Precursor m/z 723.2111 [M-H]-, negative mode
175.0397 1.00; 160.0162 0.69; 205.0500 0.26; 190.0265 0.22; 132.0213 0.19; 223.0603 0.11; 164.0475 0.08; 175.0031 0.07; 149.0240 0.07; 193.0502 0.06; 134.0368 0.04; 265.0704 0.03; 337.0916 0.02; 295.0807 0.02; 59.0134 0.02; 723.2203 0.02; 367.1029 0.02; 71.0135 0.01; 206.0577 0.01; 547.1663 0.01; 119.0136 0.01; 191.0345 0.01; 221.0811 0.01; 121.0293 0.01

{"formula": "C33H40O18", "class": "Cinnamic acids and derivatives / Hydroxycinnamic acids and derivatives", "np_class": "Shikimates and Phenylpropanoids / Phenylpropanoids (C6-C3)", "name": "1-Sinapoyl-2-feruloylgentiobiose", "smiles": "O=C(C=Cc1cc(OC)c(O)c(OC)c1)OC1OC(COC2OC(CO)C(O)C(O)C2O)C(O)C(O)C1OC(=O)C=Cc1ccc(O)c(OC)c1", "main_genus": "Brassica", "instrument": "Orbitrap ID-X", "collision_energy": "stepped or merged NCE 20/30/60"}
